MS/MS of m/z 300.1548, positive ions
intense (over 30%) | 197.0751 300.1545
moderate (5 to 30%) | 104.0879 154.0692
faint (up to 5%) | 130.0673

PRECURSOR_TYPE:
[M+H]+
Q: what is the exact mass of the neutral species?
299.1468
Formulas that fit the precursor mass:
C13H21N3O5 (-2.0 ppm), C14H22FN3OS (+2.5 ppm), C13H27ClFNOS (-3.6 ppm), C16H20F3NO (-7.3 ppm); 26 CHNOPSFCl formulas within 10 ppm
Which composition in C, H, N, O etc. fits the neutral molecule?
C14H22FN3OS
What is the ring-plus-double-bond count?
5
Structure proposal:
C1(CF)CCCN1C(=O)NCc1csc(C(C)(C)C)n1
Library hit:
N-[(2-tert-butyl-1,3-thiazol-4-yl)methyl]-2-(fluoromethyl)pyrrolidine-1-carboxamide
MS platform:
Bruker timsTOF Pro 2
Collision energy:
20 eV
CCS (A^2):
169.3
